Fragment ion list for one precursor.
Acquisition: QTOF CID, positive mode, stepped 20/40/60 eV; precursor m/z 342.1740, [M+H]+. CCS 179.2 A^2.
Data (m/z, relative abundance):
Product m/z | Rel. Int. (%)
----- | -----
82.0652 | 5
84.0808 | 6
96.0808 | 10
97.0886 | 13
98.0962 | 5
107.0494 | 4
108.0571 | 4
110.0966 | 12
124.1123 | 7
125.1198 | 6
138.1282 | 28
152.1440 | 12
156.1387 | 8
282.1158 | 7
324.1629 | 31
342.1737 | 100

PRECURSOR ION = C17H28NO4S+
FRAGMENTS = 324.1629 C17H26NO3S+, 282.1158 C14H20NO3S+, 156.1387 C9H18NO+, 152.1440 C10H18N+, 138.1282 C9H16N+, 110.0966 C7H12N+, 97.0886 C6H11N+, 96.0808 C6H10N+
DIAGNOSTIC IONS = 84.0808 = tetrahydropyridinium (piperidine type)
FORMULA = C17H27NO4S
GROUPS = alcohol, methoxy, tertiary amine, benzene ring, piperidine
SMILES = C(O)(CC)C1CCCCN1CCS(=O)(=O)c1cccc(OC)c1
